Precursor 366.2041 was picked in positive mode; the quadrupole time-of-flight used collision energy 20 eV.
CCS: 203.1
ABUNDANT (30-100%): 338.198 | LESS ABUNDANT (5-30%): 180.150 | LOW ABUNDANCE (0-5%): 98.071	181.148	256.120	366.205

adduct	[M+H]+
formula	C19H23N7O
fragments	180.150 C10H18N3+, 98.071 C4H8N3+
groups	amide; benzene ring; pyrazole
smiles	Cn1nc(C2CCCCC2)cc1NC(=O)Cc1ccc(-n2cnnn2)cc1
